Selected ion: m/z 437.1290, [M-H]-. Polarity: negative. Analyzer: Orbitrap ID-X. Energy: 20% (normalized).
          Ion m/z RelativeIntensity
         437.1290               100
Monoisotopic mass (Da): 438.1362. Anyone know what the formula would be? C22H22N4O4S. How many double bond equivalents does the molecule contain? 14.
